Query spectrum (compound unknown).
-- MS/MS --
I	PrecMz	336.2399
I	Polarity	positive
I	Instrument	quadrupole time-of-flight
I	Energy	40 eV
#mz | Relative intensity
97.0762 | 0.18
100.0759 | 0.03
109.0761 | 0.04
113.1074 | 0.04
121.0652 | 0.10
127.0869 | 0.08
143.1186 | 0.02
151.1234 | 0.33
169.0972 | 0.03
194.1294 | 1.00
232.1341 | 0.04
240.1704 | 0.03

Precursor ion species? [M+H]+. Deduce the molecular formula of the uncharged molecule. C17H29N5O2. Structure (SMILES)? CC(=O)N1CCCN(C(=O)NCC(C)Cn2nc(C)cc2C)CC1.
